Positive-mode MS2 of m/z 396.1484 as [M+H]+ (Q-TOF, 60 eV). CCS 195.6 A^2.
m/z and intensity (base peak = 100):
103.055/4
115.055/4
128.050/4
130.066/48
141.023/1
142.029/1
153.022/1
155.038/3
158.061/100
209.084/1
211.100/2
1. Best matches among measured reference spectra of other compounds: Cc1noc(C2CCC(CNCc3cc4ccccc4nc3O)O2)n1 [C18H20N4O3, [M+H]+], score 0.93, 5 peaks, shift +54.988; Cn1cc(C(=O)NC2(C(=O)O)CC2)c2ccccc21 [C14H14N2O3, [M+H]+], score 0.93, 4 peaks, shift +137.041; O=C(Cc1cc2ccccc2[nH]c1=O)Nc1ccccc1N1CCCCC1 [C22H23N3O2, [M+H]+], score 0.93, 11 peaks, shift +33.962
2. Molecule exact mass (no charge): 395.1401
3. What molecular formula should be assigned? C22H22ClN3O2
4. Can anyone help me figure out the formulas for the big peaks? 158.061 C10H8NO+, 130.066 C9H8N+, 128.050 C9H6N+
5. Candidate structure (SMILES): O=C(Cc1cc2ccccc2[nH]c1=O)Nc1cc(Cl)ccc1N1CCCCC1
